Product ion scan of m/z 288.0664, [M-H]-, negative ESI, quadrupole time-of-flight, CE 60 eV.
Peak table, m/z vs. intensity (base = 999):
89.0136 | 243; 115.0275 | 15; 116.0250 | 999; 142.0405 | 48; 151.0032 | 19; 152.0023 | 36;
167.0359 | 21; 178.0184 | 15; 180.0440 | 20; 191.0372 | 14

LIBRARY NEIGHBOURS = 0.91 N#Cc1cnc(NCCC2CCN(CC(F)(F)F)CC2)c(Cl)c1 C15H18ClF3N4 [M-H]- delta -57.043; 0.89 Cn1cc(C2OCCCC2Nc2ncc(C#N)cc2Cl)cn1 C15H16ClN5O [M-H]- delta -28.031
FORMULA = C13H12ClN5O
GROUPS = alcohol; nitrile; pyridine; pyrazole; aryl chloride
SMILES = c1(Cl)cc(C#N)cnc1NC1CC(O)C1n1cccn1
